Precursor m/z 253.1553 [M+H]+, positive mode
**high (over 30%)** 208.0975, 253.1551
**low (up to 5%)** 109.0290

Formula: C13H20N2O3
What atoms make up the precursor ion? C13H21N2O3+
Substructure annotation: amide; alcohol; tertiary amine; pyrrolidine; furan
Give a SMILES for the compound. Cc1ccoc1C(=O)N1CC(O)CC1CN(C)C
Instrument: Bruker timsTOF Pro 2
Collision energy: 20 eV
CCS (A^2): 158.3
